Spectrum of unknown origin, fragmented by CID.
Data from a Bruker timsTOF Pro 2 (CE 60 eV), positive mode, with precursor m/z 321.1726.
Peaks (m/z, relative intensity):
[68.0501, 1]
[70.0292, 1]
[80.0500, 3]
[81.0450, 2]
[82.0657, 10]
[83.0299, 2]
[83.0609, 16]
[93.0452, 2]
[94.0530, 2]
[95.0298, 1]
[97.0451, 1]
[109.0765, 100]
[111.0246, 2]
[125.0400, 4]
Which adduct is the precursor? [M+H]+. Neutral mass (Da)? 320.1649. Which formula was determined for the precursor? C16H22FN4O2+. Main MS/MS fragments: 125.0400 C7H6FO+, 109.0765 C6H9N2+, 83.0609 C4H7N2+. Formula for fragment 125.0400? C7H6FO+. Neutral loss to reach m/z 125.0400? C9H16N4O. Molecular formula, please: C16H21FN4O2. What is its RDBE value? 8. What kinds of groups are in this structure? urea; benzene ring; pyrazole; aryl fluoride. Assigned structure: CC(COc1ccccc1F)NC(=O)NC(C)c1cnn(C)c1.
